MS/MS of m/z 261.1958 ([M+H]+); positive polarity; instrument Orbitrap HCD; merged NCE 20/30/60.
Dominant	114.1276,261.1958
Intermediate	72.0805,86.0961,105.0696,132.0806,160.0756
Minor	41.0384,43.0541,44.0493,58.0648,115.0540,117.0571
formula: C16H24N2O
smiles: CCCN(CCC)CCc1cccc2c1CC(=O)N2
name: ropinirole
